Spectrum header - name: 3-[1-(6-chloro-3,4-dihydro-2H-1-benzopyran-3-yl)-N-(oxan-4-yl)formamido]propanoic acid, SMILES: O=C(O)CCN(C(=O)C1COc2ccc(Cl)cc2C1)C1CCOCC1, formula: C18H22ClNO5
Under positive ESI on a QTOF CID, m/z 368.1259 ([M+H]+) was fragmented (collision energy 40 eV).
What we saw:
MINOR [≤ 5 %]	70.0661 [C4H8N+]	77.0395 [C6H5+]	84.0450 [C4H6NO+]	131.0499 [C9H7O+]	195.0203 [C10H8ClO2+]	224.0486
INTERMEDIATE [5–30 %]	85.0653 [C5H9O+]	90.0550 [C3H8NO2+]	102.0559 [C4H8NO2+]	103.0554 [C8H7+]	114.0922 [C6H12NO+]	132.0577	174.1128 [C8H16NO3+]	266.0583 [C13H13ClNO3+]
DOMINANT [> 30 %]	139.0316 [C8H8Cl+]	167.0264 [C9H8ClO+]
CCS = 184.6
